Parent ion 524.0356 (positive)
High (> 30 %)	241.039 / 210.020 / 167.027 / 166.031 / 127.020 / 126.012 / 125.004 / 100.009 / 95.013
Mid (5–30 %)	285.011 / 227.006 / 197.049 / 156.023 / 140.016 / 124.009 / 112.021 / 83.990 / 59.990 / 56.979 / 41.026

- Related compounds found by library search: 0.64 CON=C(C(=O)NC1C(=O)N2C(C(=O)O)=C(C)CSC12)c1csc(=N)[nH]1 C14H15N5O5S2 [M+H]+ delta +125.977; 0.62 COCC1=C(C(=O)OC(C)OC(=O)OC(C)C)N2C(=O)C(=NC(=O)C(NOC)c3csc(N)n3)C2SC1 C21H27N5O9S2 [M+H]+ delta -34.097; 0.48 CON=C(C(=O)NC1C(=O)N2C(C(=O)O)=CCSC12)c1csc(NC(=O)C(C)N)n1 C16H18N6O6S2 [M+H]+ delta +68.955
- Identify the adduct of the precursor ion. [M+H]+
- Give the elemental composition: C19H17N5O7S3
- What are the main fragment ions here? 166.031 C6H6N4S+, 126.012 C4H4N3S+, 125.004 C4H3N3S+
- Give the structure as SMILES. c1coc(C(=O)SCC2=C(C(=O)O)N3C(=O)C(NC(=O)C(=NOC)c4csc(N)n4)C3SC2)c1
- Can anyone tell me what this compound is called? Ceftiofur
- Instrument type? Orbitrap ID-X, MSn scans merged into one pseudo-MS2
- Energy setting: stepped or merged NCE 20/30/40/60
